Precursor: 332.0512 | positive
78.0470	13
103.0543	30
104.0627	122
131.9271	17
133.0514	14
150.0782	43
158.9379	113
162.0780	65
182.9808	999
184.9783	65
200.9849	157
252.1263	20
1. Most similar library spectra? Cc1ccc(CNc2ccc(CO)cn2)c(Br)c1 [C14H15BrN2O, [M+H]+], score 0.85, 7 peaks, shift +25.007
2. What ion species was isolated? [M+H]+
3. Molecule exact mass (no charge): 331.0433
4. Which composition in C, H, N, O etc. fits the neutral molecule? C14H14BrN5
5. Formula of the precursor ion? C14H15BrN5+
6. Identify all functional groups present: benzene ring, imidazole, pyrimidine, aryl bromide
7. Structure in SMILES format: Cc1cc(Br)ccc1CNc1ncnc2c1ncn2C
8. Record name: N-[(4-bromo-2-methylphenyl)methyl]-9-methyl-9H-purin-6-amine
9. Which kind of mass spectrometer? Bruker timsTOF Pro 2
10. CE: 40 eV
11. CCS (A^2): 239.3
